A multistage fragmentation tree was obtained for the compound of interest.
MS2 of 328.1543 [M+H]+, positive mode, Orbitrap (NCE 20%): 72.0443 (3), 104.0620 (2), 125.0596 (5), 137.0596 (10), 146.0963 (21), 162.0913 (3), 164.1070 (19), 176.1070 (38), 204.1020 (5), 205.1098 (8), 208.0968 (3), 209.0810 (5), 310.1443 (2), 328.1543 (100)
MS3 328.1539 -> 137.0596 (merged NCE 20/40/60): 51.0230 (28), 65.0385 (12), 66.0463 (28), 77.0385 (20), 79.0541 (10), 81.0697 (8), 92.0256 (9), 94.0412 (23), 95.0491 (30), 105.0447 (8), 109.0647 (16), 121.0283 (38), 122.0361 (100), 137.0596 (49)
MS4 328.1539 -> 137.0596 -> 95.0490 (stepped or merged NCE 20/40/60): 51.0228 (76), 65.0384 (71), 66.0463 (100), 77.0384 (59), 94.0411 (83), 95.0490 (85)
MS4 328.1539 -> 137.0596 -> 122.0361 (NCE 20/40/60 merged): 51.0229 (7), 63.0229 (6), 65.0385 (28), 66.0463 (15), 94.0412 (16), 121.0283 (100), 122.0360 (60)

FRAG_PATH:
C19H22NO4+ -(C11H13NO2)-> C8H9O2+ -(C2H2O)-> C6H7O+
C19H22NO4+ -(C11H13NO2)-> C8H9O2+ -(CH3)-> C7H6O2+
Q: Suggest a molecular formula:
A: C19H21NO4
Q: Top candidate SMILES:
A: COc1ccccc1OCC(=O)N1CCOC(c2ccccc2)C1
